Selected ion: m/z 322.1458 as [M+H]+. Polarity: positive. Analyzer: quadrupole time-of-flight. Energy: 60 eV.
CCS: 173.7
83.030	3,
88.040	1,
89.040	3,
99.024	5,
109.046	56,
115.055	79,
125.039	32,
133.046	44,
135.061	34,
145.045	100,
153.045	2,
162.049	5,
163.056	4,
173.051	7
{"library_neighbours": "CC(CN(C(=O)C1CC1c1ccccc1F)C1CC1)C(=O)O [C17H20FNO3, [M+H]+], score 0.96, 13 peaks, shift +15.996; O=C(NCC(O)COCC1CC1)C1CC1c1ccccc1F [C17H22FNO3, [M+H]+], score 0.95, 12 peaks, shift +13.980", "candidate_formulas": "C18H16FN5 (-1.4 ppm), C17H20FNO4 (+2.8 ppm), C15H17F2N5O (-5.0 ppm); 34 CHNOPSFCl formulas within 10 ppm", "formula": "C17H20FNO4", "smiles": "O=C(O)CN(C(=O)C1CC1c1cccc(F)c1)C1CCOCC1", "name": "2-{1-[2-(3-fluorophenyl)cyclopropyl]-N-(oxan-4-yl)formamido}acetic acid"}
